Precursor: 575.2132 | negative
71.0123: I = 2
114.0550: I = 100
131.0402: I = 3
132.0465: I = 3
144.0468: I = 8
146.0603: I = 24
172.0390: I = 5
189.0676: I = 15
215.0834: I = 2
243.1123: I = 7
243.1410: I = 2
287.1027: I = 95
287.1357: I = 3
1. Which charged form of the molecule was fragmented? [2M-H]-
2. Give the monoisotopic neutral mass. 288.1110
3. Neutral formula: C15H16N2O4
4. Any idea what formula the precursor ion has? C30H31N4O8-
5. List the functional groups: carboxylic acid, amide, lactam, benzene ring
6. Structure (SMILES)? O=C(CN1Cc2ccccc2C1=O)NC1CC(C(=O)O)C1
7. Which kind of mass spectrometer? Bruker timsTOF Pro 2
8. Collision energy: 60 eV
9. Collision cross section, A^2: 225.8
